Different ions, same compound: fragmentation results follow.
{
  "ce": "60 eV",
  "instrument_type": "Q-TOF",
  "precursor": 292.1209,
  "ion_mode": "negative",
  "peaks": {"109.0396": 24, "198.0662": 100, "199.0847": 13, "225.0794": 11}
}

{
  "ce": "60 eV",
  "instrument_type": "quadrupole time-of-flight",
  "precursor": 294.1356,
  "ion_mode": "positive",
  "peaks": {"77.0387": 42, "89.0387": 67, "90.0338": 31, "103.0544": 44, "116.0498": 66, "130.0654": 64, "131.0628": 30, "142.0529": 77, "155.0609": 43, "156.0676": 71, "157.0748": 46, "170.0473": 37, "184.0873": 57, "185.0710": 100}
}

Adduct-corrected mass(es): 293.1282 from 292.1209 as [M-H]-; 293.1283 from 294.1356 as [M+H]+.
Formula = C16H15N5O
Fragments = from the [M+H]+ precursor, 185.0710 C11H9N2O+, 184.0873 C11H10N3+, 157.0748 C10H9N2+, 156.0676 C10H8N2+, 142.0529 C9H6N2+
Smiles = Cc1cc(Nc2ccc(Oc3ccc(C)nn3)cc2)ncn1
